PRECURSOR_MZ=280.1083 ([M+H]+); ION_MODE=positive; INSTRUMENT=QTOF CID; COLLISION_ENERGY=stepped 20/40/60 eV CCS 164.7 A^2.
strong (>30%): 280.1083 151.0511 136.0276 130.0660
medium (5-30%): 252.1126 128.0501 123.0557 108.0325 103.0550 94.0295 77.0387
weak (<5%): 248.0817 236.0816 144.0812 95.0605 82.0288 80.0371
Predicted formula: C16H13N3O2. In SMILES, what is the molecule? COc1ccncc1NC(=O)c1nccc2ccccc12.
